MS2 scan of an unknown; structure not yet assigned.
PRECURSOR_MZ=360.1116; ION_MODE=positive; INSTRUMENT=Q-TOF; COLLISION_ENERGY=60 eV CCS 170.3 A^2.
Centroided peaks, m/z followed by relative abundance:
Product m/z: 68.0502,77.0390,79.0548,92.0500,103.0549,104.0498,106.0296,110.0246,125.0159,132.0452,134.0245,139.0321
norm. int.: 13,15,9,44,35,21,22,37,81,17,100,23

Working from [M+H]+: M = 360.1116 - 1.0073 = 359.1043 Da.
Of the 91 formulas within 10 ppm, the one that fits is C18H18ClN3O3 (+1.8 ppm, RDBE 11).
How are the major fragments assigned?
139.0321 C8H8Cl+, loss of C10H11N3O3
134.0245 C7H4NO2+, loss of C11H15ClN2O
132.0452 C8H6NO+, loss of C10H13ClN2O2
125.0159 C7H6Cl+, loss of C11H13N3O3; chlorobenzyl
110.0246 C5H4NO2+, loss of C13H15ClN2O
106.0296 C6H4NO+, loss of C12H15ClN2O2
104.0498 C7H6N+, loss of C11H13ClN2O3
103.0549 C8H7+, loss of C10H12ClN3O3
92.0500 C6H6N+, loss of C12H13ClN2O3
The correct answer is 5-{2-[3-(4-chlorophenyl)propanoyl]-2-azabicyclo[2.1.1]hexan-5-yl}-1,3-oxazole-4-carboxamide, C18H18ClN3O3, SMILES C(Cc1ccc(Cl)cc1)C(=O)N1CC2CC1C2c1ocnc1C(N)=O.
